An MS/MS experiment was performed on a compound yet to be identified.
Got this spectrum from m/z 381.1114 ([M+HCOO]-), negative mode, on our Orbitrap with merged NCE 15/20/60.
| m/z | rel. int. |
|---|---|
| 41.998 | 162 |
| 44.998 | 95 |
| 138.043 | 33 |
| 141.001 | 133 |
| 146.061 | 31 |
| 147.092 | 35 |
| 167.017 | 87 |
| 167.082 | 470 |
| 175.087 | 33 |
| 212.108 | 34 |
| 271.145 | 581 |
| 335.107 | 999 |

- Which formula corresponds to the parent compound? C16H20N2O4S
- Functional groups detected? amide, benzene ring
- Elucidated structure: O=C(NC1(C(=O)NC)CCCC1)C1Cc2ccccc2S1(=O)=O
